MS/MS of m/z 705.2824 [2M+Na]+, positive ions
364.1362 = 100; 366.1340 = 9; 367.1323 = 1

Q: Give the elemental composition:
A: C17H24FNO3S
Q: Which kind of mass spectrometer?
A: Bruker timsTOF Pro 2
Q: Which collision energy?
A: 20/40/60 eV combined
Q: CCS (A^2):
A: 255.1
